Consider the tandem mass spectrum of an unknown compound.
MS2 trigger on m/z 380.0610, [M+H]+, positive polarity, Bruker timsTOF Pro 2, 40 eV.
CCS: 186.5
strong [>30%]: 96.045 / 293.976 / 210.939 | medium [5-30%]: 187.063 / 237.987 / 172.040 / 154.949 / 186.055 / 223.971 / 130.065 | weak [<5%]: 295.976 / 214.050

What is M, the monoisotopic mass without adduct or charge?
379.0532
Precursor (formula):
C16H19BrN3O3+
Peak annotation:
293.976 C12H9BrNO3+, 237.987 C10H9BrNO+, 210.939 C8H4BrO2+, 187.063 C11H9NO2+, 96.045 C5H6NO+
Can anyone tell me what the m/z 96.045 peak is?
C5H6NO+
The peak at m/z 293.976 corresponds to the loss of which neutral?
C4H10N2
Formula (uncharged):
C16H18BrN3O3
rdbe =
9
What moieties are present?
amide; primary amine; benzene ring; pyrrolidine; aryl bromide
Proposed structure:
O(Cc1cc(C)on1)c1ccc(C(=O)N2CCC(N)C2)cc1Br
